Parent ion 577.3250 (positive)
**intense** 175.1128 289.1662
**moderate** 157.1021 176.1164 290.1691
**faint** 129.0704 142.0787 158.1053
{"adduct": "[2M+H]+", "formula": "C15H20N4O2", "fragments": "289.1662 C15H21N4O2+, 175.1128 C12H15O+, 157.1021 C12H13+, 142.0787 C11H10+", "name": "2-(2,2-dimethylpropyl)-N-[(5-oxo-4,5-dihydro-1H-1,2,4-triazol-3-yl)methyl]benzamide", "smiles": "CC(C)(C)Cc1ccccc1C(=O)NCc1n[nH]c(=O)[nH]1", "instrument": "Bruker timsTOF Pro 2", "collision_energy": "20/40/60 eV combined", "ccs": "240.3"}
